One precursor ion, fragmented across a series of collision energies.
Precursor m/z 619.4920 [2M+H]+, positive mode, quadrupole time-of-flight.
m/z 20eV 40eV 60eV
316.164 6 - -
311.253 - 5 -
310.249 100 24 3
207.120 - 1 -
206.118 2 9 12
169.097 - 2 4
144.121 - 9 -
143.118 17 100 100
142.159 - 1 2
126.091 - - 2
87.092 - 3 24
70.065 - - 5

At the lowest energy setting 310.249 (C17H32N3O2+) is the base peak; at the highest, 143.118 (C7H15N2O+) is.
{"fragments": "310.249 C17H32N3O2+, 143.118 C7H15N2O+, 87.092 C4H11N2+", "formula": "C17H31N3O2", "smiles": "CCC(=O)N1CCC(NC(=O)NC(C)CC2CCCCC2)C1"}
